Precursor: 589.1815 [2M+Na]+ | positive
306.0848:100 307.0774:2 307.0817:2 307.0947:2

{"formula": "C15H13N3O3", "fragments": "306.0848 C15H13N3NaO3+", "instrument": "Bruker timsTOF Pro 2", "collision_energy": "stepped 20/40/60 eV", "ccs": "224.8"}
